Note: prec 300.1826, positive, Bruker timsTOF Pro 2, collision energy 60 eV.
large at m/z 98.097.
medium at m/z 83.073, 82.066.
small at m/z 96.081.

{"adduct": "[M+H]+", "neutral_mass": "299.1746", "precursor_ion": "C16H22N5O+", "fragments": "98.097 C6H12N+; 83.073 C5H9N+; 82.066 C5H8N+", "formula": "C16H21N5O", "rdbe": "9", "groups": "amide, secondary amine, benzene ring, pyrrolidine", "smiles": "CCC1(C(=O)NCc2cccc(-n3cncn3)c2)CCCN1"}
